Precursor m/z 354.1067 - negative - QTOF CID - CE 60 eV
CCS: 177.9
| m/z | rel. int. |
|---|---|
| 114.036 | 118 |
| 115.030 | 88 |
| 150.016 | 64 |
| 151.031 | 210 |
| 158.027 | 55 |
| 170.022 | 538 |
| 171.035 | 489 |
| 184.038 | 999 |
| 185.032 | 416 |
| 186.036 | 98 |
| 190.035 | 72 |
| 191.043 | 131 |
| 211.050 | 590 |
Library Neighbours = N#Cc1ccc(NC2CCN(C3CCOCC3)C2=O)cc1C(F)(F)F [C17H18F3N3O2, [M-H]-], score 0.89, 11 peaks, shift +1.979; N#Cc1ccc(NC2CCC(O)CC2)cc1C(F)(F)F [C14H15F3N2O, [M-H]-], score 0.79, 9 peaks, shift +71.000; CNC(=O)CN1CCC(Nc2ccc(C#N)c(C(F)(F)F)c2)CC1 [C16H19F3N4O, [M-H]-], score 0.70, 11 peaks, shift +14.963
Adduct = [M+HCOO]-
Formula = C15H14F3N3O
Smiles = N#Cc1ccc(NC2CCN(C3CC3)C2=O)cc1C(F)(F)F
Name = 4-[(1-cyclopropyl-2-oxopyrrolidin-3-yl)amino]-2-(trifluoromethyl)benzonitrile
